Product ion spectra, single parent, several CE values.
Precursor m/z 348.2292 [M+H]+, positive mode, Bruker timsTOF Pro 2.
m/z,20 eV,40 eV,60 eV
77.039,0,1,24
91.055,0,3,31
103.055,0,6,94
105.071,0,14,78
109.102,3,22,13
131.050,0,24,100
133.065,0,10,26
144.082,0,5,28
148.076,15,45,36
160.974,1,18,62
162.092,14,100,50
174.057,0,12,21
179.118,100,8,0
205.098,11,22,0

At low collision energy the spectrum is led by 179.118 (C10H15N2O+); at high energy, 131.050 (C9H7O+) takes over.
Neutral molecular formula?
C19H29N3O3
Structure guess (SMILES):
CNC(=O)c1cccc(CCNC(=O)NCC2CC(C)OC(C)C2)c1
